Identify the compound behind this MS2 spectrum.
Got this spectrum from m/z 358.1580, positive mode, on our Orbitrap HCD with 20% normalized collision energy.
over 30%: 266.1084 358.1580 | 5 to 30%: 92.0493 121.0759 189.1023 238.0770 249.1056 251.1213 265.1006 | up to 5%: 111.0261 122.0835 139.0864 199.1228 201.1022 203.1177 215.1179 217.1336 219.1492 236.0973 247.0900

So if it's [M+H]+, the molecule itself is 358.1580 - 1.0073 = 357.1507 Da.
Formula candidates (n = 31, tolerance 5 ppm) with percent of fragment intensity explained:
C9H21F2N9O2S +0.1 ppm, 100%
C11H19N9O5 -0.5 ppm, 87%
C19H23N3O2S -1.0 ppm, 100%
C10H25FN7O2PS -1.4 ppm, 100%
C16H24FN3O3S -4.2 ppm, 100%
Candidate C19H23N3O2S preferred (-1.0 ppm, RDBE 10); candidates such as C9H21F2N9O2S achieve the same coverage only with more heteroatom kinds.
Diagnostic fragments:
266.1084 C13H18N2O2S+, loss of C6H6N
265.1006 C13H17N2O2S+, loss of C6H7N
251.1213 C13H19N2OS+, loss of C6H5NO
249.1056 C13H17N2OS+, loss of C6H7NO
238.0770 C11H14N2O2S+, loss of C8H10N
189.1023 C11H13N2O+, loss of C8H11NOS
121.0759 C7H9N2+, loss of C12H15NO2S
Annotation: c1ccccc1N=S1(=O)CCC2(CC1)CN(c1ccccn1)CCO2, C19H23N3O2S
